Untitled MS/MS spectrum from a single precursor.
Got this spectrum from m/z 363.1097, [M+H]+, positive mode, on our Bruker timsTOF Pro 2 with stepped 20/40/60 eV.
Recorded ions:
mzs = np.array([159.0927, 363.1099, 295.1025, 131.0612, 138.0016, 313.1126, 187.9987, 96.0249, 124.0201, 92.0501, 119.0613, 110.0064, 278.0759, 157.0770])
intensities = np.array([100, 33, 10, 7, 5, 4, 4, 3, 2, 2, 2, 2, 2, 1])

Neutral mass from [M+H]+: 363.1097 - 1.0073 = 362.1024 Da.
Formula: C17H16F2N4OS, +3.1 ppm, RDBE 11 (one of 117 candidates at 10 ppm).
Consistent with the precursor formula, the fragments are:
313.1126 C16H17N4OS+, loss of CF2
187.9987 C7H4F2NOS+, loss of C10H13N3
138.0016 C6H4NOS+, loss of C11H13F2N3
Fragments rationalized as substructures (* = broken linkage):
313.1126 *Sc1ncccc1C(=O)NCCCc1nc2ccccc2[nH]1
187.9987 *C(=O)c1cccnc1SC(F)F
138.0016 *Sc1ncccc1C(*)=O
Structure: O=C(NCCCc1nc2ccccc2[nH]1)c1cccnc1SC(F)F (C17H16F2N4OS).
